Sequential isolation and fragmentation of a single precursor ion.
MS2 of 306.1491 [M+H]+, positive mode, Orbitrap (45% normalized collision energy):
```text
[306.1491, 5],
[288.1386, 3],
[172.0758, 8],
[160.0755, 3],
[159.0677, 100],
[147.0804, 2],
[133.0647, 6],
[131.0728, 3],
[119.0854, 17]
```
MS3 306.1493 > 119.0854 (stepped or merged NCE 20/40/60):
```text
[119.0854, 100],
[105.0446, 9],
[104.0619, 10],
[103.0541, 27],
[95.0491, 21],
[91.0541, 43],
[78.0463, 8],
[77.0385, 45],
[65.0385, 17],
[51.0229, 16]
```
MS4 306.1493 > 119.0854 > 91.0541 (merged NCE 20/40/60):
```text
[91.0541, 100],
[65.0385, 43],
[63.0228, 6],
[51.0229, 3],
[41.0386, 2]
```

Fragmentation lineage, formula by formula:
C20H20NO2+ -(C11H9NO2)-> C9H11+ -(C2H4)-> C7H7+
- Elemental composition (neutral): C20H19NO2
- Annotation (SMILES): Cc1ccc2cccc(OCC(=O)c3ccc(C)c(C)c3)c2n1
